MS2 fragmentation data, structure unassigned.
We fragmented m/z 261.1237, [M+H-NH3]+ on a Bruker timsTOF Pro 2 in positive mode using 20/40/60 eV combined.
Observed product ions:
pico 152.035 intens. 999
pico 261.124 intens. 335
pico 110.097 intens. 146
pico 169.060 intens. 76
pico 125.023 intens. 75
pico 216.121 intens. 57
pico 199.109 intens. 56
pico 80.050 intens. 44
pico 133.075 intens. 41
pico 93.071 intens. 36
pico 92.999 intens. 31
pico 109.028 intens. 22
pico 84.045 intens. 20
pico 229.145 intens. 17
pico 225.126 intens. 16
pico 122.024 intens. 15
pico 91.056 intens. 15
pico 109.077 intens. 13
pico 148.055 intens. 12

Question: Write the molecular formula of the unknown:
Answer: C14H19N3O3
Question: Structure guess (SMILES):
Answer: COc1cc(=O)[nH]cc1C(=O)NC1CC(N)C12CCC2
